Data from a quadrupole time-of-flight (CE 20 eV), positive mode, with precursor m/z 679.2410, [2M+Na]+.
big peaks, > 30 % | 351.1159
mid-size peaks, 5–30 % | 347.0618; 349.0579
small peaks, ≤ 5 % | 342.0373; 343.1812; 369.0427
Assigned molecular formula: C15H21FN2O3S
Formula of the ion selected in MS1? C30H42F2N4NaO6S2+
